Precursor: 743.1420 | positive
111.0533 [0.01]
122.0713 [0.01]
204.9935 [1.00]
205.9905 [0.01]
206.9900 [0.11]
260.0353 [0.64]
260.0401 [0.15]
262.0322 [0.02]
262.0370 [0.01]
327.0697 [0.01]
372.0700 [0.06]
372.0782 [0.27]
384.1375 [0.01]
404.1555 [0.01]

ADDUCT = [2M+H]+
FORMULA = C14H12F3N5O2S
SMILES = NC(=O)c1cn(C2CN(C(=O)c3ccc(SC(F)(F)F)cc3)C2)nn1
INSTRUMENT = Bruker timsTOF Pro 2
COLLISION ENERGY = 40 eV
CCS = 261.5
